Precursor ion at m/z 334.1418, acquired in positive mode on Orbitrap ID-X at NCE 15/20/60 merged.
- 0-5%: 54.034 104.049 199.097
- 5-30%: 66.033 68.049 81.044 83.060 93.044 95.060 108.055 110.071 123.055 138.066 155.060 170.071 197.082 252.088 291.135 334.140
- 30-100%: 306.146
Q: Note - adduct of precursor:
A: [M+NH4]+
Q: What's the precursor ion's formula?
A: C13H24N3O5S+
Q: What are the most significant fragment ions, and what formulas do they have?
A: 68.049 C4H6N+; 66.033 C4H4N+; 54.034 C3H4N+
Q: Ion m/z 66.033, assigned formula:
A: C4H4N+
Q: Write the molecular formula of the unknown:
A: C13H20N2O5S
Q: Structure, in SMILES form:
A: CCC1(NC(=O)c2cc(S(N)(=O)=O)c(C)o2)CCOCC1
Q: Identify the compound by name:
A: N-(4-ethyloxan-4-yl)-5-methyl-4-sulfamoylfuran-2-carboxamide
